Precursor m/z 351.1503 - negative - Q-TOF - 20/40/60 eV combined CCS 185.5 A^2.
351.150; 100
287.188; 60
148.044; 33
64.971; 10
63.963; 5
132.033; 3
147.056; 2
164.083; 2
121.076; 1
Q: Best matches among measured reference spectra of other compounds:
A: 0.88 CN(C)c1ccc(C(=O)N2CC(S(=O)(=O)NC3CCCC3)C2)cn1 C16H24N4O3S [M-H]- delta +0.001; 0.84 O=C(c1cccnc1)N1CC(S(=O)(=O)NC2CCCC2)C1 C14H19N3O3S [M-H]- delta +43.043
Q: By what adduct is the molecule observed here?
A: [M-H]-
Q: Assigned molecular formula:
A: C16H24N4O3S
Q: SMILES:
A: CN(C)c1ncccc1C(=O)N1CC(S(=O)(=O)NC2CCCC2)C1
Q: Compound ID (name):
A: N-cyclopentyl-1-[2-(dimethylamino)pyridine-3-carbonyl]azetidine-3-sulfonamide
